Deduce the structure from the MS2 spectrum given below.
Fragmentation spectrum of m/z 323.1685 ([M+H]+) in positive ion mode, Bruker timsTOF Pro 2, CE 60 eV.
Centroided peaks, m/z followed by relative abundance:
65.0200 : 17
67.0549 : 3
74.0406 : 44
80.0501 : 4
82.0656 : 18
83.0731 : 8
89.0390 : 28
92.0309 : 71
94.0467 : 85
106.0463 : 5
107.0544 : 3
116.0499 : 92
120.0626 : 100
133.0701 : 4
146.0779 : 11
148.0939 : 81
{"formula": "C16H20F2N4O", "groups": "tertiary amine; nitrile; urea; benzene ring; piperidine", "smiles": "N1(CC(F)F)CCC(NC(=O)NCc2cccc(C#N)c2)CC1"}
